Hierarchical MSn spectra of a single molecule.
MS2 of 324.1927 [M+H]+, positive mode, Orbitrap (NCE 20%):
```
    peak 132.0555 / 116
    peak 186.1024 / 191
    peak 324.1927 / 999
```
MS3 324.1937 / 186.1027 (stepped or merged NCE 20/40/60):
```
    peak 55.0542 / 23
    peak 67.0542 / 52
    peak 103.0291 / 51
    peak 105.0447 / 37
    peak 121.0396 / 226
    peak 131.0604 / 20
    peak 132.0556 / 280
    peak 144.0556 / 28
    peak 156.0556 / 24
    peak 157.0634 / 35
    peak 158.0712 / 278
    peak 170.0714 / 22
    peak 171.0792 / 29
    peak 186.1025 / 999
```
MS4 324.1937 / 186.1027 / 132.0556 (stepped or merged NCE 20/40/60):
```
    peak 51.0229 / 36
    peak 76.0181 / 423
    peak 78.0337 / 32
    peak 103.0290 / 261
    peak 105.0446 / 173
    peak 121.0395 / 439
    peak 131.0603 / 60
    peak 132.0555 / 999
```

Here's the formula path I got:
C17H22N7+, minus C6H10N4 gives C11H12N3+, minus C4H6 gives C7H6N3+
Formula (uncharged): C17H21N7. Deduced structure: c1(C#N)ccnc(N2CCC(Nc3cc(N(C)C)ncn3)CC2)c1.
